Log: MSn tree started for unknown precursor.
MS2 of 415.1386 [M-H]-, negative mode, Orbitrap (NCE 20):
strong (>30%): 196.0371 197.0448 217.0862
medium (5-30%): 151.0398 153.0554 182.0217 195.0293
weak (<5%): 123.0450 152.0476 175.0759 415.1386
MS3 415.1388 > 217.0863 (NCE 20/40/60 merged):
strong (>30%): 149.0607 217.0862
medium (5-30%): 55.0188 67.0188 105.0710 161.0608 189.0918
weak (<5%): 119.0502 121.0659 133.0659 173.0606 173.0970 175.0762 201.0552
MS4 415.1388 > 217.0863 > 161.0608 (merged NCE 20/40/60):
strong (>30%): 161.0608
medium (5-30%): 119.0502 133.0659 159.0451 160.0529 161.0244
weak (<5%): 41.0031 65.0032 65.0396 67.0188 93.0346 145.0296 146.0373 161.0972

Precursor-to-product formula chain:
C22H23O8- -(C9H10O5)-> C13H13O3- -(C3H4O)-> C10H9O2-
Question: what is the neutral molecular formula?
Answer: C22H24O8
Question: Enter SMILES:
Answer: CC=CC1=CC2=C(CO1)C(=O)C(C)(O)C(OC(=O)c1c(O)cc(OC)c(O)c1C)C2
